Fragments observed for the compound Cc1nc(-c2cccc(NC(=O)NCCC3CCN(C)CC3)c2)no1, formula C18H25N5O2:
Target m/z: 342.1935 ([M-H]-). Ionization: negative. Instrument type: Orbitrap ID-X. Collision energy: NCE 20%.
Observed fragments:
342.1929 / 9; 174.0666 / 100; 132.0561 / 33; 83.0245 / 5; 44.9978 / 2
